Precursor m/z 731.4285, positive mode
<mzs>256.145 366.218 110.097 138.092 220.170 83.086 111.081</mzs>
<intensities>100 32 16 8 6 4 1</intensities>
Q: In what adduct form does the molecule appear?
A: [2M+H]+
Q: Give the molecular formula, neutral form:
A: C22H27N3O2
Q: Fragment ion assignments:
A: 366.218 C22H28N3O2+, 256.145 C15H18N3O+, 220.170 C14H22NO+, 138.092 C8H12NO+, 110.097 C7H12N+, 83.086 C6H11+
Q: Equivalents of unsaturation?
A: 11
Q: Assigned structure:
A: O=C(CC1CCCC1)N1CC2CCCC2(c2nc(-c3ccccc3)no2)C1
Q: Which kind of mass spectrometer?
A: Bruker timsTOF Pro 2
Q: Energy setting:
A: 60 eV
Q: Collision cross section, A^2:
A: 273.5
